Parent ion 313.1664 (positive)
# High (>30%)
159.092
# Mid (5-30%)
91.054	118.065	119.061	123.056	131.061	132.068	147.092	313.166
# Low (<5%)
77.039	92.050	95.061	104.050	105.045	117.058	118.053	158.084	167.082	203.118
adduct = [M+H]+
candidate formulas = C14H29FO2S2 (-0.6 ppm), C17H20N4O2 (+1.6 ppm), C16H25ClN2O2 (-4.3 ppm); 30 CHNOPSFCl formulas within 10 ppm
formula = C17H20N4O2
fragments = 159.092 C10H11N2+; 131.061 C8H7N2+; 119.061 C7H7N2+
groups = alcohol; benzene ring; pyridine; imidazole
smiles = CCn1c(CNc2ccc(OCCO)nc2)nc2ccccc21
instrument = Bruker timsTOF Pro 2
collision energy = 20/40/60 eV combined
ccs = 180.4
